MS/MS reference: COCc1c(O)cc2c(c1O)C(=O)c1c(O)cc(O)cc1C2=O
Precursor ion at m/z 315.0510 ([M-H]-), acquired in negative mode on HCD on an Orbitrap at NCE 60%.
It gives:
183.0449	463
199.0397	245	C12H7O3-
211.0395	961	C13H7O3-
227.0343	693	C13H7O4-
239.0342	659	C14H7O4-
254.0210	357	C14H6O5-
255.0287	836	C14H7O5-
283.0235	999	C15H7O6-
